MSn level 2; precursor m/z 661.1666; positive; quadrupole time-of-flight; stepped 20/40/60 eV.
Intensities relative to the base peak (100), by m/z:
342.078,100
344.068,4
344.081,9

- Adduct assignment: [2M+Na]+
- Which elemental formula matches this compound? C16H17NO4S
- SMILES: Cc1c(C(=O)N2CCOC(CC(=O)O)C2)sc2ccccc12
